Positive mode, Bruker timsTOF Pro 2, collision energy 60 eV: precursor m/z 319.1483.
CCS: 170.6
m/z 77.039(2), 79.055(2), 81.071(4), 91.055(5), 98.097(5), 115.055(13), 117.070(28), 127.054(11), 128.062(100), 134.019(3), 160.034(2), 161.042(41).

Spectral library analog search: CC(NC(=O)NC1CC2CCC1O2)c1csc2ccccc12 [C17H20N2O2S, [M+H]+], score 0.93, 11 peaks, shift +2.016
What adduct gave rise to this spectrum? [M+H]+
Exact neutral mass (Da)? 318.1402
Which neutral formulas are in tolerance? C17H22N2O2S (+2.6 ppm), C14H23F5S (-9.6 ppm), C13H26Cl2F2N2 (-9.7 ppm); 46 CHNOPSFCl formulas within 10 ppm
Formula: C17H22N2O2S
What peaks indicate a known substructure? 77.039 = phenyl
Any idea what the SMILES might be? CC(NC(=O)N1CCCC(CO)C1)c1csc2ccccc12
Which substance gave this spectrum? N-[1-(1-benzothiophen-3-yl)ethyl]-3-(hydroxymethyl)piperidine-1-carboxamide
